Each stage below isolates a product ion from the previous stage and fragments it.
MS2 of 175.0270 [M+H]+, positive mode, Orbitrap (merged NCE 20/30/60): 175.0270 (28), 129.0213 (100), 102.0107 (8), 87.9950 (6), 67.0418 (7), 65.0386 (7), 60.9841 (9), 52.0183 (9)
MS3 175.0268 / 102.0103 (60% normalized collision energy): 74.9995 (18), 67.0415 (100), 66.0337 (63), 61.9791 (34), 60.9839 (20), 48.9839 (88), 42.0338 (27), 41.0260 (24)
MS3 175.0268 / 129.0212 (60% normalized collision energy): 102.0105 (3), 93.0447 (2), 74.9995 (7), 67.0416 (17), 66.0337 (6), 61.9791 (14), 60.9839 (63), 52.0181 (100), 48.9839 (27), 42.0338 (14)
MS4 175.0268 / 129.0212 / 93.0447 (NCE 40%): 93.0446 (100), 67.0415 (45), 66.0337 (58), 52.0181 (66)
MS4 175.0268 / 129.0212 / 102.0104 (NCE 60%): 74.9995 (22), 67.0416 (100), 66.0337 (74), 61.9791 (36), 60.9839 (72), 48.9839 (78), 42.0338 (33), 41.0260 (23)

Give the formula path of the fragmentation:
C6H8ClN2O2+, minus CH2O2 gives C5H6ClN2+, minus ClH gives C5H5N2+
C6H8ClN2O2+, minus CH2O2 gives C5H6ClN2+, minus CHN gives C4H5ClN+
Elemental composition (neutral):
C6H7ClN2O2
Tentative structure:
Cc1c(Cl)cnn1CC(=O)O
